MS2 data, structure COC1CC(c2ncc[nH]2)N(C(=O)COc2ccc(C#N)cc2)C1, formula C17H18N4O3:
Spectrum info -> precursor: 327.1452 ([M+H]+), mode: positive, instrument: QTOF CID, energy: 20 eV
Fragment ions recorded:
95.0608 [15]  100.0753 [2]  119.0609 [92]  233.0928 [14]  259.1083 [3]  295.1192 [7]  327.1456 [100]
CCS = 176.2
